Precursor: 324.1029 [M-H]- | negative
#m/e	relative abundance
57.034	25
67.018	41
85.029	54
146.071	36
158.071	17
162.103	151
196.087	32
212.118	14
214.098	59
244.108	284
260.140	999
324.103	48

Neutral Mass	325.1096
Formula	C14H19N3O4S
Neutral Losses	O2S (sulfur dioxide) to 260.140
Smiles	Cc1cc2c(cc1NC(=O)C1CCOC1)N(C)S(=O)(=O)N2C
Instrument	Orbitrap ID-X
Collision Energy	NCE 15/20/60 merged
